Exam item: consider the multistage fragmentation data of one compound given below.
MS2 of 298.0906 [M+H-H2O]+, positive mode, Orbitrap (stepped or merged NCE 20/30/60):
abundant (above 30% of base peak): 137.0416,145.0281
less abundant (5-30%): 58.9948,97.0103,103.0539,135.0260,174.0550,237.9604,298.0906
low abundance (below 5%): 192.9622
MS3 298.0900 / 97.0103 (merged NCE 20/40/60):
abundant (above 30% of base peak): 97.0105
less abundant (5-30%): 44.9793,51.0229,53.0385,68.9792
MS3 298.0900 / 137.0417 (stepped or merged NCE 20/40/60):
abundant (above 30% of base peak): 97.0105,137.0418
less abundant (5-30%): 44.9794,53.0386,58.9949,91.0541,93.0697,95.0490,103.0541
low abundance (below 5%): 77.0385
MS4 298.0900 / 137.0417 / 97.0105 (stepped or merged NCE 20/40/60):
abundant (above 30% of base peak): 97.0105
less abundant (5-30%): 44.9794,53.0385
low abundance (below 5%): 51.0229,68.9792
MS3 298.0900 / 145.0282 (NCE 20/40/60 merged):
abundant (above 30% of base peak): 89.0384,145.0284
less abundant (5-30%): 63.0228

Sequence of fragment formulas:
C17H16NO2S+, minus C12H11NO2 gives C5H5S+
C17H16NO2S+, minus C9H7NO2 gives C8H9S+, minus C3H4 gives C5H5S+
C17H16NO2S+, minus C8H11NS gives C9H5O2+
Question: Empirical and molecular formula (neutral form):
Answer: C17H17NO3S
Question: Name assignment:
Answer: N-[2-hydroxy-2-methyl-3-(thiophen-3-yl)propyl]-1-benzofuran-2-carboxamide
Question: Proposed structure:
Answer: O=C(NCC(C)(O)Cc1ccsc1)c1cc2ccccc2o1
